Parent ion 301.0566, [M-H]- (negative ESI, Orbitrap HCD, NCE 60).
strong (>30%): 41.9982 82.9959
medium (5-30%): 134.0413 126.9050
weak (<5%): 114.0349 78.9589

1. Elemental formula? C14H11FN4OS
2. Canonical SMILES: O=C(NCc1cn(-c2ccc(F)cc2)nn1)c1cccs1
